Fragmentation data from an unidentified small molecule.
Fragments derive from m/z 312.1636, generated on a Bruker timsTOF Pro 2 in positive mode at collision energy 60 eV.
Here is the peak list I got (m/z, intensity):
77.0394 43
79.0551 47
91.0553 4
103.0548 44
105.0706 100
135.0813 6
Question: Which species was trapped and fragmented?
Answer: [M+H]+
Question: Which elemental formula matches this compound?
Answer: C16H25NO3S
Question: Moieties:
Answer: methoxy, tertiary amine, benzene ring
Question: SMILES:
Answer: COc1cccc(CN2CCC(C)(C)S(=O)(=O)CC2)c1C
Question: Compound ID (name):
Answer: 4-[(3-methoxy-2-methylphenyl)methyl]-7,7-dimethyl-1lambda6,4-thiazepane-1,1-dione
